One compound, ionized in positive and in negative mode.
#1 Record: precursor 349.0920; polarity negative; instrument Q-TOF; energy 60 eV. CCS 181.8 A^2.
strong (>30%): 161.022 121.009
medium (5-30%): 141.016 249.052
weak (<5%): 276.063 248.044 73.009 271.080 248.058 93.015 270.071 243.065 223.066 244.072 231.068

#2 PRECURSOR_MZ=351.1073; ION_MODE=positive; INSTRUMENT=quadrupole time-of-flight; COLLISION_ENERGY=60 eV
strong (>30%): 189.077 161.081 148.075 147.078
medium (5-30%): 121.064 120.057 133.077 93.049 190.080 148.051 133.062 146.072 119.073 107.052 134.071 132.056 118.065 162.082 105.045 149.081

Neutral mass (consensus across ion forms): 350.0993 from 349.0920 as [M-H]-, 350.1000 from 351.1073 as [M+H]+
- Formula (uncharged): C16H13F3N4O2
- Fragmentation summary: from the [M-H]- precursor, 161.022 C7H4F3O-, 141.016 C7H3F2O-, 121.009 C7H2FO-
- Best-matching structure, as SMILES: c1cc(C(F)(F)F)ccc1OCC(=O)Nc1cnc2[nH]nc(C)c2c1
